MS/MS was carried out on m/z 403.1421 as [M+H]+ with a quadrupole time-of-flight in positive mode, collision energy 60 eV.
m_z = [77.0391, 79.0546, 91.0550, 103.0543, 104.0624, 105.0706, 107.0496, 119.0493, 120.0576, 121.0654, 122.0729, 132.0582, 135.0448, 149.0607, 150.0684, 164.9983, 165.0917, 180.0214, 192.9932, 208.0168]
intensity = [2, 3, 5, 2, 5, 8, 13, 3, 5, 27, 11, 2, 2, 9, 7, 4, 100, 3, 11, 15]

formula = C21H23ClN2O4
smiles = c1(CN(C)C(=O)c2c[nH]c3cc(Cl)c(OC)cc23)cc(OC)c(OC)cc1C
